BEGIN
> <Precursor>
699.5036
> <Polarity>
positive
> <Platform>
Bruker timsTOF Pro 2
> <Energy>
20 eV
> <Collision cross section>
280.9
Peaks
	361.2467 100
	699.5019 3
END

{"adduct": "[2M+Na]+", "formula": "C19H34N2O3", "fragments": "361.2467 C19H34N2NaO3+"}
